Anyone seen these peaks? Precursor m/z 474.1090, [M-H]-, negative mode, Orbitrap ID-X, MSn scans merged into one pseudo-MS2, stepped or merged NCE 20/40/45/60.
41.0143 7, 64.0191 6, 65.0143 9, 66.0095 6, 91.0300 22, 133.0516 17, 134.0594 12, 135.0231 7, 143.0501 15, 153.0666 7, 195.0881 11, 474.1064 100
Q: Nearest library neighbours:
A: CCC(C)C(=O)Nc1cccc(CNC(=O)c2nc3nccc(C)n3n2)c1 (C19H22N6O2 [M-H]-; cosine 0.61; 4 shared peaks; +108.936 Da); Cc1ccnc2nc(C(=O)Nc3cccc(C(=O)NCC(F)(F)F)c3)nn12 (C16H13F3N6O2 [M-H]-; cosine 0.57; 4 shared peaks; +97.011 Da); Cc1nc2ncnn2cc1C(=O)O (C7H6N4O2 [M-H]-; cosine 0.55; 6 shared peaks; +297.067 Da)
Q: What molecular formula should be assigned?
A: C18H23F2N5O4S2
Q: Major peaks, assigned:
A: 135.0231 C3H7N2O2S-
Q: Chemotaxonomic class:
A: Aryl thioethers
Q: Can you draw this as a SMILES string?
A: CC(Nc1cc(NS(=O)(=O)N2CCC2)nc(SCc2cccc(F)c2F)n1)C(O)CO
